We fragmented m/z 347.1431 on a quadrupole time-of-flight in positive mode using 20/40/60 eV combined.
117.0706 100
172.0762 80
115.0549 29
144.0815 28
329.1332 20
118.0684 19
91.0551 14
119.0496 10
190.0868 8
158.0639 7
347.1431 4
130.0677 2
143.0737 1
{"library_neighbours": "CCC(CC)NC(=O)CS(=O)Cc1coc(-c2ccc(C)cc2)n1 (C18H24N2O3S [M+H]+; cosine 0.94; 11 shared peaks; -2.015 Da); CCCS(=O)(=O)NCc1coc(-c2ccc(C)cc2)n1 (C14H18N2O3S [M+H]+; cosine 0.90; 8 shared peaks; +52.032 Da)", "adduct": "[M+H]+", "formula": "C18H22N2O3S", "fragments": "329.1332 C18H21N2O2S+, 172.0762 C11H10NO+, 144.0815 C10H10N+, 118.0684 C5H12NS+, 91.0551 C7H7+", "neutral_losses": "H2O (water) to 329.1332", "smiles": "c1cc(C)ccc1-c1nc(CS(=O)CC(=O)NC2CCCC2)co1"}
